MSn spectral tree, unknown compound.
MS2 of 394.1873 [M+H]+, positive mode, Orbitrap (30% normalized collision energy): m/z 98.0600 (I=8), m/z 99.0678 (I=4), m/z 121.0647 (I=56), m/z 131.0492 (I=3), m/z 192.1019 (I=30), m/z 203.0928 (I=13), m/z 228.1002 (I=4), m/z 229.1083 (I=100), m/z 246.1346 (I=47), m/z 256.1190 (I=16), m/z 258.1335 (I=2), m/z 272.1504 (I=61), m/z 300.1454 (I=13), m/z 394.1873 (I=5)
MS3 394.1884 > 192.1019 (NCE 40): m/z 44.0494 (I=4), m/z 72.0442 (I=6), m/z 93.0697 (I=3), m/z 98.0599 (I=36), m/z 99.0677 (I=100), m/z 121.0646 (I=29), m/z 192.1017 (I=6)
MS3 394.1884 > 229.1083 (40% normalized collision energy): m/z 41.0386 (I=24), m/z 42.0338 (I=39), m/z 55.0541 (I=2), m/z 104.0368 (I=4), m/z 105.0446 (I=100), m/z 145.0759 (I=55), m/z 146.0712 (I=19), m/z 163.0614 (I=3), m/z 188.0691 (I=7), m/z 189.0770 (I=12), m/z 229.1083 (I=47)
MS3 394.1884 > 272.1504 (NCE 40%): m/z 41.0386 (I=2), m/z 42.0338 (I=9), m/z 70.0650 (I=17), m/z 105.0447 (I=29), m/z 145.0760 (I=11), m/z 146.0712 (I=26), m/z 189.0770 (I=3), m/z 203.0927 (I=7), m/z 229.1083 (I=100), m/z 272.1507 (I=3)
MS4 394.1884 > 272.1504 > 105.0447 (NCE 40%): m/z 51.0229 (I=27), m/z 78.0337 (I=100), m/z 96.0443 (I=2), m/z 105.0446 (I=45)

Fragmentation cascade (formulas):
C21H24N5O3+ -(C10H10N4O)-> C11H14NO2+
C21H24N5O3+ -(C9H11NO2)-> C12H13N4O+
C21H24N5O3+ -(C7H6O2)-> C14H18N5O+
Formula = C21H23N5O3
Smiles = CC(Oc1ccccc1)C(=O)NCCn1nc(-c2cccnc2)n(C2CC2)c1=O
